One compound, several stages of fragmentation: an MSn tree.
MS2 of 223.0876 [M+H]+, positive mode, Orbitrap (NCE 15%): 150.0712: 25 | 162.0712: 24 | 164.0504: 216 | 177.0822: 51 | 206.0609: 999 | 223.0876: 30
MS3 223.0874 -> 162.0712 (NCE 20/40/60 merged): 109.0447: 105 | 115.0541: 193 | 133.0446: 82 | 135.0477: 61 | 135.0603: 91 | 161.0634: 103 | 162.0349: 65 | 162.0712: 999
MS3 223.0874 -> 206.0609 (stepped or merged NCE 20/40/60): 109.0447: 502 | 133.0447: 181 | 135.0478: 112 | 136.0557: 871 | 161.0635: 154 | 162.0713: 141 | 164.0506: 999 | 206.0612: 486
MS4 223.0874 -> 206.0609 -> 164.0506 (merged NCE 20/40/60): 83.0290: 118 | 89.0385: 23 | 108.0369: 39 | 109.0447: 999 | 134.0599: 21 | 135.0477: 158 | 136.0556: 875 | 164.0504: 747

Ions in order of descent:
C11H12FN2O2+ -(CH3NO2)-> C10H9FN+
C11H12FN2O2+ -(H3N)-> C11H9FNO2+ -(C2H2O)-> C9H7FNO+
{"formula": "C11H11FN2O2", "name": "6-Fluoro-DL-tryptophan", "smiles": "NC(Cc1c[nH]c2cc(F)ccc12)C(=O)O"}
